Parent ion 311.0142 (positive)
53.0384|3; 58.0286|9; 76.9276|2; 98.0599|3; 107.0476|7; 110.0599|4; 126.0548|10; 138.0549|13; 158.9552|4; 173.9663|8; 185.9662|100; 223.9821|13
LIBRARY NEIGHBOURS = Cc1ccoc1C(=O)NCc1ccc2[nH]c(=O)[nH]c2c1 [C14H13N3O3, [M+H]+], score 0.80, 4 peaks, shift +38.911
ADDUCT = [M+H]+
FORMULA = C11H11BrN4O2
PRECURSOR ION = C11H12BrN4O2+
FRAGMENTS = 223.9821 C8H7BrN3+, 185.9662 C5H5BrN3+, 138.0549 C7H8NO2+
SMILES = CN1C(=O)C2CN(c3ncc(Br)cn3)CC2C1=O
INSTRUMENT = Orbitrap ID-X
COLLISION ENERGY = NCE 60%
